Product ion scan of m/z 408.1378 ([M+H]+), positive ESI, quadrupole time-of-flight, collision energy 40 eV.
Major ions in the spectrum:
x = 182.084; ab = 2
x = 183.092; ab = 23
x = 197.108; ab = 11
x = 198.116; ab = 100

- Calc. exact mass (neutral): 407.1304
- Can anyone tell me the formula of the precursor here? C22H22N3O3S+
- Interpreted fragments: 197.108 C13H13N2+; 183.092 C12H11N2+
- Deduce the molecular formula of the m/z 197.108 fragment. C13H13N2+
- Which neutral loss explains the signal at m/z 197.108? C9H9NO3S
- Based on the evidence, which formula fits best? C22H21N3O3S
- how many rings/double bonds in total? 14
- Which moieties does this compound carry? lactam, aniline nitrogen, sulfonamide, benzene ring
- Annotated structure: C1CC(=O)Nc2ccc(S(=O)(=O)Nc3ccccc3Nc3ccc(C)cc3)cc21
